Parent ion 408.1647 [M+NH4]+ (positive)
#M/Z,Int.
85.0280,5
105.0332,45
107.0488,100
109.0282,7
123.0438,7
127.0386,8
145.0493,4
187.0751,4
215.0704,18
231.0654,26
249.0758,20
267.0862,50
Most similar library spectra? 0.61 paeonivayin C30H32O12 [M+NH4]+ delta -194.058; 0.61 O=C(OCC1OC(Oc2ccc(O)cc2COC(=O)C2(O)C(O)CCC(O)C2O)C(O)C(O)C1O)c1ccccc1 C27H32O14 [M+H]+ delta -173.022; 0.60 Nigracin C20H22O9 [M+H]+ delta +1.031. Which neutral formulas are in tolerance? C20H22O8 (-1.5 ppm), C16H33Cl2O2PS (-1.8 ppm), C13H22N6O6S (-3.3 ppm); 74 CHNOPSFCl formulas within 5 ppm. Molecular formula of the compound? C20H22O8. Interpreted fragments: 267.0862 C13H15O6+, 249.0758 C13H13O5+, 231.0654 C13H11O4+, 107.0488 C7H7O+, 105.0332 C7H5O+. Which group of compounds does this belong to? Organic oxygen compounds > Organooxygen compounds > Carbohydrates and carbohydrate conjugates. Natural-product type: Shikimates and Phenylpropanoids; Phenolic acids (C6-C1); Simple phenolic acids. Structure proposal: O=C(OCC1OC(Oc2ccccc2CO)C(O)C(O)C1O)c1ccccc1. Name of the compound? Populin. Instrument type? Orbitrap ID-X. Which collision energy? stepped or merged NCE 20/30/60.
